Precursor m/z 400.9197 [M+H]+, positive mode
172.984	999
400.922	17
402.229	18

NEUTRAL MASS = 399.9122
FORMULA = C12H9BrN4OS3
FRAGMENTS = 172.984 C5H5N2OS2+
SMILES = Cc1nnc(SCC(=O)Nc2nc3ccc(Br)cc3s2)s1
INSTRUMENT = Orbitrap ID-X
COLLISION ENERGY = NCE 15%
